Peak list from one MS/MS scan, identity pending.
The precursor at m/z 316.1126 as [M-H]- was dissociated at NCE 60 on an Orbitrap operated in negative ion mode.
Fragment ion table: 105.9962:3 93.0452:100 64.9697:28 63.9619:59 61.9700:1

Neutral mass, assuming [M-H]-: 316.1126 + 1.0073 = 317.1199 Da.
The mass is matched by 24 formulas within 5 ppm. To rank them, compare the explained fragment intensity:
C16H19N3O2S +0.2 ppm, 100%
C13H20FN3O3S -3.4 ppm, 100%
C11H19F4N3OS +4.4 ppm, 53%
C14H13F2N7 -0.5 ppm, 52%
C9H19N9S2 -1.9 ppm, 52%
Coverage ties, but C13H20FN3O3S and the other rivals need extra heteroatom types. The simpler C16H19N3O2S is right (+0.2 ppm; RDBE 9).
Product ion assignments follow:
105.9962 C2H4NO2S-, loss of C14H14N2
93.0452 C5H5N2-, loss of C11H13NO2S
64.9697 HO2S-, loss of C16H17N3
63.9619 O2S-, loss of C16H18N3
Thus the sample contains 2-phenyl-N-[1-(pyridin-2-yl)azetidin-3-yl]ethane-1-sulfonamide (C16H19N3O2S), drawn as O=S(=O)(CCc1ccccc1)NC1CN(c2ccccn2)C1.
